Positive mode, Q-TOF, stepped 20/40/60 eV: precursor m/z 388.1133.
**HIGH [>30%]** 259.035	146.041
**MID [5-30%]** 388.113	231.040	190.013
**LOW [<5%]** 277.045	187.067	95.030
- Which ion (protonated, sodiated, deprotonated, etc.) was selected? [M+H]+
- Monoisotopic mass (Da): 387.1053
- PRECURSOR_FORMULA: C19H19FN3O3S+
- Top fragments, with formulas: 259.035 C13H8FN2OS+; 231.040 C12H8FN2S+
- Give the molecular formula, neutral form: C19H18FN3O3S
- Identify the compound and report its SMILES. c1(C)nn(-c2ccc(F)cc2)c2sc(C(=O)N(C)C3CC(C(=O)O)C3)cc12
